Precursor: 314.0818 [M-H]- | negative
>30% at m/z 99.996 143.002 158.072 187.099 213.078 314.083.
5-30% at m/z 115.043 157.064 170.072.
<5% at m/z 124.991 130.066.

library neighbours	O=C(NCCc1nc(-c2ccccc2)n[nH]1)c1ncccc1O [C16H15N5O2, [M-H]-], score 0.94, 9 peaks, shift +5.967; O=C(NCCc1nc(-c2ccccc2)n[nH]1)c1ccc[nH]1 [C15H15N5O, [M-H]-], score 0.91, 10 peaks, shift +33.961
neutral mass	315.0887
formula	C15H14ClN5O
smiles	c1ccccc1-c1n[nH]c(CCNC(=O)c2cc(Cl)c[nH]2)n1
instrument	Bruker timsTOF Pro 2
collision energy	stepped 20/40/60 eV
ccs	174.3
